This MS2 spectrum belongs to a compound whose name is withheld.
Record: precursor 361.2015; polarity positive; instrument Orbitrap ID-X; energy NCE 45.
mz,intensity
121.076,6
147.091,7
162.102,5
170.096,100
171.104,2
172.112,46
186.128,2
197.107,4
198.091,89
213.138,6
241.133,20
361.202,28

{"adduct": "[M+H]+", "precursor_ion": "C22H25N4O+", "fragments": "241.133 C15H17N2O+, 213.138 C14H17N2+, 198.091 C13H12NO+, 172.112 C12H14N+, 170.096 C12H12N+, 162.102 C9H12N3+, 147.091 C9H11N2+, 121.076 C7H9N2+", "formula": "C22H24N4O", "rdbe": "13", "name": "2,6,8-TRIMETHYL-4-[4-(PYRIDIN-2-YL)PIPERAZINE-1-CARBONYL]QUINOLINE", "smiles": "Cc1cc(C)c2nc(C)cc(C(=O)N3CCN(c4ccccn4)CC3)c2c1"}
